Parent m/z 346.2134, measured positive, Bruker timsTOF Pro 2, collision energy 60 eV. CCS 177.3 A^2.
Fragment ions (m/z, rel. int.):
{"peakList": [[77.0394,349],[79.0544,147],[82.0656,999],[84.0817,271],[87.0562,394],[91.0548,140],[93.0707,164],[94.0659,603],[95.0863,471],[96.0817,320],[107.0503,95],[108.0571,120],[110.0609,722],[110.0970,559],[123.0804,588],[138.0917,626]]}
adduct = [M+H]+
formula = C19H27N3O3
smiles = Cc1cc(C)cc(OCCNC(=O)NC2CCC(=O)NC23CCC3)c1
name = 1-[2-(3,5-dimethylphenoxy)ethyl]-3-{6-oxo-5-azaspiro[3.5]nonan-9-yl}urea
